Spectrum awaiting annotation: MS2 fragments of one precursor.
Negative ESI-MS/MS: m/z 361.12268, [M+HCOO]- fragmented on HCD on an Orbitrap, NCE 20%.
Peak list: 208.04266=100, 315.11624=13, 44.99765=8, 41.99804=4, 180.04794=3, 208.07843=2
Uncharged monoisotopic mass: 316.1245. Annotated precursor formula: C18H21N2O4S-. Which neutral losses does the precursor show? CH2O2 (formic acid from the adduct) to 315.11624. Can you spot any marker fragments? 41.99804 = cyanate. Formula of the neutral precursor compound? C17H20N2O2S. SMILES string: CSc1ccc(C(O)CNC(=O)Nc2ccccc2C)cc1.
